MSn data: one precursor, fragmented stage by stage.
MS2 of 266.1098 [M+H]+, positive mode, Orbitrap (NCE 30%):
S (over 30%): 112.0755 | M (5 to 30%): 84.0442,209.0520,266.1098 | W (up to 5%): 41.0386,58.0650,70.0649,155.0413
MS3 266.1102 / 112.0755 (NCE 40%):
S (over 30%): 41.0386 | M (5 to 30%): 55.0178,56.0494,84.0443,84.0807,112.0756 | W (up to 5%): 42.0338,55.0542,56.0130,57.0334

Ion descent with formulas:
C13H14F2N3O+, minus C7H4F2N2 gives C6H10NO+
formula	C13H13F2N3O
smiles	c1c(F)c(F)cc2c1ncn2CCC(=O)NC1CC1
